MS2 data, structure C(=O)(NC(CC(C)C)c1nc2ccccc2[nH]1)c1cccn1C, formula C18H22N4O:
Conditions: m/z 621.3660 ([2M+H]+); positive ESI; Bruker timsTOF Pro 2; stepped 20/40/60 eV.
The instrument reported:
311.186,1.00 "C18H23N4O+"
187.123,0.22 "C12H15N2+"
